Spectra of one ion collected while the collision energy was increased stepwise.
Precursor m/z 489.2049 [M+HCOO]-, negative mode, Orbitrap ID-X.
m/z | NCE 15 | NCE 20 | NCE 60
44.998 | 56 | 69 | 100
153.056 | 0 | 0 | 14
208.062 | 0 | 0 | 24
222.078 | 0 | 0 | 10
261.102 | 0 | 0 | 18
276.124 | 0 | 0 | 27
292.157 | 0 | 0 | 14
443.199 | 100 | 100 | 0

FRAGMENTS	443.199 C24H28FN2O5-, 276.124 C15H18NO4-, 208.062 C10H10NO4-, 153.056 C8H9O3-
FORMULA	C24H29FN2O5
SMILES	COc1cc(C(=O)N2CCCC(C)(C(=O)NCc3ccc(F)cc3)C2)cc(OC)c1OC
